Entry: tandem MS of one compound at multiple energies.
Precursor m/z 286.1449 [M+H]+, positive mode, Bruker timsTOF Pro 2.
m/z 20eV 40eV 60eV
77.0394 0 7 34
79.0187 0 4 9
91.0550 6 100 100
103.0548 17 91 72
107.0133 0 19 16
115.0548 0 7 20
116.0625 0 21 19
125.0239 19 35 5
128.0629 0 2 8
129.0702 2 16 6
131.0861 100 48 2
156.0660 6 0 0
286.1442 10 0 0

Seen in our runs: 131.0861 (C10H11+) tops the low-energy scan, 91.0550 (C7H7+) tops the high-energy scan.
fragments: 131.0861 C10H11+; 129.0702 C10H9+; 125.0239 C6H5O3+; 116.0625 C9H8+; 115.0548 C9H7+; 107.0133 C6H3O2+; 103.0548 C8H7+; 91.0550 C7H7+
formula: C17H19NO3
smiles: CN(Cc1cc(C(=O)O)co1)CC1(c2ccccc2)CC1
